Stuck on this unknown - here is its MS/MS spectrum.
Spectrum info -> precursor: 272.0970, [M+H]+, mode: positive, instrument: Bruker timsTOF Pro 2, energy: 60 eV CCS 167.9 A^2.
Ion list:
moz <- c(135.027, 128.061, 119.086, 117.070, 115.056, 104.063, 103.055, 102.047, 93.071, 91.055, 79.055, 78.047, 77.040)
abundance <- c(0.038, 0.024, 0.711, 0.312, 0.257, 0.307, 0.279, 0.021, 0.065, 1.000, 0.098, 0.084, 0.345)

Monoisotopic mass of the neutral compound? 271.0892. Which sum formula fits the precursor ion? C13H14N5S+. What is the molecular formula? C13H13N5S. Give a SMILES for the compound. Cc1ccc(C)c(CSc2ccc3nnnn3n2)c1.
